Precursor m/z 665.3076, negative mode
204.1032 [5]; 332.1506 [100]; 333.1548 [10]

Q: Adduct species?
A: [2M-H]-
Q: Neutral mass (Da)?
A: 333.1576
Q: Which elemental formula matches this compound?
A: C18H23NO5
Q: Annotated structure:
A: O=C(O)CC1(NC(=O)c2ccc(C3CCOCC3)cc2)CCOC1
Q: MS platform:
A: Bruker timsTOF Pro 2
Q: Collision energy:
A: 40 eV
Q: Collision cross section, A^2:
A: 256.3
